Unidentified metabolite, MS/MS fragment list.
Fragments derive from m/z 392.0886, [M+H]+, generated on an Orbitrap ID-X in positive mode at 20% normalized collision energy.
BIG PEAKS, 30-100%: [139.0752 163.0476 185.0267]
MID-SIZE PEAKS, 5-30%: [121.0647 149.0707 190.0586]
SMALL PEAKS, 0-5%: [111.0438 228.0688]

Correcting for [M+H]+, the parent compound comes out at 392.0886 - 1.0073 = 391.0813 Da.
Tolerance 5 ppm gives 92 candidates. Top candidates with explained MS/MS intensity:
C15H16F3N3O4S -0.1 ppm, 100%
C18H13ClF3N5 +0.4 ppm, 100%
C13H13N9O4S +0.5 ppm, 100%
C13H10F5N7O2 -0.7 ppm, 100%
C20H13N3O6 +2.3 ppm, 100%
The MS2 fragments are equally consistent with C15H16F3N3O4S and with C20H13N3O6; C15H16F3N3O4S is the formula (-0.1 ppm, RDBE 8).
Fragment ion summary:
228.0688 C10H14NO3S+, loss of C5H3F3N2O
190.0586 C7H7F3N3+, loss of C8H10O4S
185.0267 C8H9O3S+, loss of C7H8F3N3O
163.0476 C6H6F3N2+, loss of C9H11NO4S
121.0647 C8H9O+, loss of C7H8F3N3O3S
Structural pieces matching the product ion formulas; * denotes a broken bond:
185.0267 *S(=O)(=O)c1cccc(OCC)c1
163.0476 *C(C)n1ccc(C(F)(F)F)n1
121.0647 *c1cccc(OCC)c1
Best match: CCOc1cccc(S(=O)(=O)NC(=O)C(C)n2ccc(C(F)(F)F)n2)c1 [C15H16F3N3O4S]
